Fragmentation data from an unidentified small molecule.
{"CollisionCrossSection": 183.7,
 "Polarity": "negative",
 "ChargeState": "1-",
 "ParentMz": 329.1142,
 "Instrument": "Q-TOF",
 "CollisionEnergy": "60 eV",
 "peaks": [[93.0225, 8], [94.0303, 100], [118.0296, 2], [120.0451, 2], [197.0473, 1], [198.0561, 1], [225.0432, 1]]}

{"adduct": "[M-H]-", "neutral_mass": "330.1216", "precursor_ion": "C17H17N2O5-", "fragments": "94.0303 C5H4NO-; 93.0225 C5H3NO-", "formula": "C17H18N2O5", "rdbe": "10", "groups": "amide, methoxy, benzene ring, pyridine", "smiles": "COCCN(Cc1ccc2c(c1)OCO2)C(=O)c1cc(O)ccn1"}
